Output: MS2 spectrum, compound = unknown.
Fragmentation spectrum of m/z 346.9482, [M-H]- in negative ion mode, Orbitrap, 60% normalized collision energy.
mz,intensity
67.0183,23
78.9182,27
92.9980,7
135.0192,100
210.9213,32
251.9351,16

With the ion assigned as [M-H]-, the free molecule has mass 346.9482 + 1.0073 = 347.9555.
Allowing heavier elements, C14H9BrN2O2S fits at -3.8 ppm (RDBE 11).
What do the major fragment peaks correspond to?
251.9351 C9H5BrN2S-, loss of C5H3O2
92.9980 C5HO2-, loss of C9H7BrN2S
78.9182 Br-, loss of C14H8N2O2S; bromide
67.0183 C4H3O-, loss of C10H5BrN2OS
Rough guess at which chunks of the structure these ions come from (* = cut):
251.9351 *Nc1nc(-c2ccc(Br)cc2)cs1
92.9980 *C(=O)c1ccco1
67.0183 *c1ccco1
Pretty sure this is O=C(Nc1nc(-c2ccc(Br)cc2)cs1)c1ccco1 - formula checks out as C14H9BrN2O2S.
